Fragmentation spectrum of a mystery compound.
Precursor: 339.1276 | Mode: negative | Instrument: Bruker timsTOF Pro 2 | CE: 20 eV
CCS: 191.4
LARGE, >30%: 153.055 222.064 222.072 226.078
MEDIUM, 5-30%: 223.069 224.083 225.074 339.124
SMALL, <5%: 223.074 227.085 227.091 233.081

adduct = [M-H]-
formula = C18H17FN4O2
smiles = Fc1cc(-c2ccncc2)ccc1CNc1nnc(C2CCCO2)o1
